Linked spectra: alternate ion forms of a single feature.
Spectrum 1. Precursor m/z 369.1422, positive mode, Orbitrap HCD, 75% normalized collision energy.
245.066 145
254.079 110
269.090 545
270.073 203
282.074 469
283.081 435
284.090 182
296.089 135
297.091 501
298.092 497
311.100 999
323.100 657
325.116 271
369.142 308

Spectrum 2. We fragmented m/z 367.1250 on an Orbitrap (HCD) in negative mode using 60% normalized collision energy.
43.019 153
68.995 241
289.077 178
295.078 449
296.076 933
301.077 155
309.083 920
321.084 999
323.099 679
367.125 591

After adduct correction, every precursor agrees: 368.1349 from 369.1422 as [M+H]+; 368.1323 from 367.1250 as [M-H]-.
What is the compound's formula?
C21H18F2N2O2
Main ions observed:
from the [M-H]- precursor, 323.099 C19H13F2N2O-, 321.084 C19H11F2N2O-, 301.077 C19H10FN2O-, 43.019 C2H3O-
Assigned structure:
Oc1c(F)cc(-c2cnccc2-c2ccc(N3CCOCC3)cc2)cc1F
